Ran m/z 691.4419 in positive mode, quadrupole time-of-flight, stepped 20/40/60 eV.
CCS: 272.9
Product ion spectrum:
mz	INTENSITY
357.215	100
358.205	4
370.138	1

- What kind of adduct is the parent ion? [2M+Na]+
- Suggest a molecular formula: C19H30N2O3
- Unsaturation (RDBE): 6
